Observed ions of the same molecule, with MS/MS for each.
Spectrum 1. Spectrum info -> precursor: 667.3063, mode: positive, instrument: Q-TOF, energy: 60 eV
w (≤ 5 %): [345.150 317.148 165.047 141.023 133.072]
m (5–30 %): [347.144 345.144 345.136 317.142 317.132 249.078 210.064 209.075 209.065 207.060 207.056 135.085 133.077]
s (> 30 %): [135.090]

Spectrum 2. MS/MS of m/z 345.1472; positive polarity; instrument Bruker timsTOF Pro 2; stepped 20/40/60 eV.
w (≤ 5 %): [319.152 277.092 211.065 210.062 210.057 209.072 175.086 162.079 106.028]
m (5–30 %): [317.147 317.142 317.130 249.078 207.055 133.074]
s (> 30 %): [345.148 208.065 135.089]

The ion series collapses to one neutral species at 322.1585 from 667.3063 as [2M+Na]+; 322.1580 from 345.1472 as [M+Na]+.
Question: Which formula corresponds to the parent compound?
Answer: C14H22N6OS
Question: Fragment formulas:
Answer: from the [M+Na]+ precursor, 317.130 C13H20N5NaOS+, 249.078 C9H14N4NaOS+, 208.065 C8H10N5S+, 135.089 C6H12N2Na+, 133.074 C6H10N2Na+
Question: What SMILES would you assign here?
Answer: CCN(CC(C)C#N)C(=O)CSc1nnnn1C1CCCC1
